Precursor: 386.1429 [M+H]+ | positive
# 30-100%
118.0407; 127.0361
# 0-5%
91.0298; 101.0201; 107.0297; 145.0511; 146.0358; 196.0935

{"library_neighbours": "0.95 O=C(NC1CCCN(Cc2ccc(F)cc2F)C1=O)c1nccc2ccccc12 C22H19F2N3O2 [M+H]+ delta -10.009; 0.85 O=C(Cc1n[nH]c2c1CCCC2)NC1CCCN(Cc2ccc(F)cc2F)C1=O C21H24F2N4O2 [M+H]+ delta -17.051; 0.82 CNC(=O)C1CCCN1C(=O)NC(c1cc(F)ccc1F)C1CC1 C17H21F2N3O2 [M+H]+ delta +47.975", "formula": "C19H17F2N5O2", "precursor_ion": "C19H18F2N5O2+", "rdbe": "13", "smiles": "O=C(NC1CCCN(Cc2ccc(F)cc2F)C1=O)c1ccc2nc[nH]c2n1", "name": "N-{1-[(2,4-difluorophenyl)methyl]-2-oxopiperidin-3-yl}-3H-imidazo[4,5-b]pyridine-5-carboxamide", "instrument": "Bruker timsTOF Pro 2", "collision_energy": "60 eV", "ccs": "191.3"}
